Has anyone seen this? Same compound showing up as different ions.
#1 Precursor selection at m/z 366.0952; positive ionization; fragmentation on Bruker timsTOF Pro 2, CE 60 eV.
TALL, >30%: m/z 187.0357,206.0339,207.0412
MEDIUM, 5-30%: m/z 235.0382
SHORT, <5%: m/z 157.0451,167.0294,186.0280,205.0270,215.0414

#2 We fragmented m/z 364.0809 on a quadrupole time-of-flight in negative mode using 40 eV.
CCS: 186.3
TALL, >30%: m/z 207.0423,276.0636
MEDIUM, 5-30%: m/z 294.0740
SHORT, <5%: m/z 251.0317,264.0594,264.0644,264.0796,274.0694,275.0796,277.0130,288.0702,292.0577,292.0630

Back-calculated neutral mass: 365.0879 from 366.0952 as [M+H]+, 365.0882 from 364.0809 as [M-H]-.
{"formula": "C18H14F3NO4", "fragments": "from the [M-H]- precursor, 207.0423 C12H6F3-", "smiles": "c1c(-c2ccc(C(=O)N3CCOC(C(=O)O)C3)cc2)cc(F)c(F)c1F"}
